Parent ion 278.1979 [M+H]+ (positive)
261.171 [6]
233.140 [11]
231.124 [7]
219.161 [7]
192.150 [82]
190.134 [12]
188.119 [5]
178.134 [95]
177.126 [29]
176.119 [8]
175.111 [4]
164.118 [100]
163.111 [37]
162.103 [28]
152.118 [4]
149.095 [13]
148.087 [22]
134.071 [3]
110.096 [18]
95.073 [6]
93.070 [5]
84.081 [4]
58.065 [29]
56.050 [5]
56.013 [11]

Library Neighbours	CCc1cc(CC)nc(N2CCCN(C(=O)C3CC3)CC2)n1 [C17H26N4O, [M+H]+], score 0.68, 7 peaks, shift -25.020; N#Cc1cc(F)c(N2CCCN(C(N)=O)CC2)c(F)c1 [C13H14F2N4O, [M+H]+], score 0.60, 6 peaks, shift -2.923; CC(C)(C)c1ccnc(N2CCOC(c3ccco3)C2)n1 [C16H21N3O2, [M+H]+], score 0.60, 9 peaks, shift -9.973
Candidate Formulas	C14H23N5O (+1.3 ppm), C11H24FN5O2 (-2.8 ppm), C14H31NS2 (+3.0 ppm), C12H28N3O2P (-4.7 ppm)
Formula	C14H23N5O
Smiles	CC(C)(C)c1ccnc(N2CCCN(C(N)=O)CC2)n1
Instrument	Orbitrap ID-X
Collision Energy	60% (normalized)
